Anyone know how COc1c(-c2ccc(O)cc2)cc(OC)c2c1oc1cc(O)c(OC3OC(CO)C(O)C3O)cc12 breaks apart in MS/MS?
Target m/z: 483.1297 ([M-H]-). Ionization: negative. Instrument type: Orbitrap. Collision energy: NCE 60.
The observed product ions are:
292.0362 <14> "C17H8O5-"
319.0230 <2>
320.0308 <88>
321.0385 <100> "C18H9O6-"
335.0540 <9> "C19H11O6-"
336.0623 <2> "C19H12O6-"
